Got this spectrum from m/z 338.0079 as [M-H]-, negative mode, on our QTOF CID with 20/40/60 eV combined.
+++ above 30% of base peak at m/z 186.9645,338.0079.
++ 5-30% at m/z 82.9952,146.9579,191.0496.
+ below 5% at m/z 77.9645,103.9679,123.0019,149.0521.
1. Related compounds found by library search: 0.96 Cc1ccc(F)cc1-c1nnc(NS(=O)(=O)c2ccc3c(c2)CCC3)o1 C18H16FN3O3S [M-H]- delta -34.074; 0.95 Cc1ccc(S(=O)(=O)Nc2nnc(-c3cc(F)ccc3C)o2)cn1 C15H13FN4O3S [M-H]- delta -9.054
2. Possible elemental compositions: C13H10FN3O3S2 (+1.2 ppm), C8H19ClNO5PS2 (+6.2 ppm), C13H3ClFN9 (-9.5 ppm); 113 CHNOPSFCl formulas within 10 ppm
3. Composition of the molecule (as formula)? C13H10FN3O3S2
4. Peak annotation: 146.9579 C4H3O2S2-; 82.9952 C4H3S-
5. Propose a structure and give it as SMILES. Cc1ccc(F)cc1-c1nnc(NS(=O)(=O)c2ccsc2)o1
